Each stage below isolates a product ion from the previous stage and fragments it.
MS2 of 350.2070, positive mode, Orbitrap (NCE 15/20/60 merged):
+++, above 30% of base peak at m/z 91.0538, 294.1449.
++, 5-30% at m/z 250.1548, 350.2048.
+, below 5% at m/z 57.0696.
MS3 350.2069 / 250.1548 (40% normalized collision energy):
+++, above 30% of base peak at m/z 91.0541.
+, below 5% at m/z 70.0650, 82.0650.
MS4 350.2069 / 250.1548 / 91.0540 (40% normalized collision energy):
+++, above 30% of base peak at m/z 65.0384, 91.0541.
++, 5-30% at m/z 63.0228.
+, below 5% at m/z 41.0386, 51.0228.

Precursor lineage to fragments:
C18H28N3O4+, minus C5H8O2 gives C13H20N3O2+, minus C6H13N3O2 gives C7H7+
{"adduct": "[M+H]+", "formula": "C18H27N3O4", "smiles": "CC(C)(C)OC(=O)N1CCC(NC(=O)OCc2ccccc2)C(N)C1"}
